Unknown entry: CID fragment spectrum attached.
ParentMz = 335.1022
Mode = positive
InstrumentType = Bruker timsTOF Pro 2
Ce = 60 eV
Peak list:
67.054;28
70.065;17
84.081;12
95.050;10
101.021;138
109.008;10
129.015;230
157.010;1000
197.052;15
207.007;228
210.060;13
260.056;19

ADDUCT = [M+H]+
FORMULA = C14H14F4N2O3
GROUPS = amide; lactam; benzene ring; aryl fluoride
SMILES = O=C1CCCC(CNC(=O)c2c(F)ccc(OC(F)F)c2F)N1
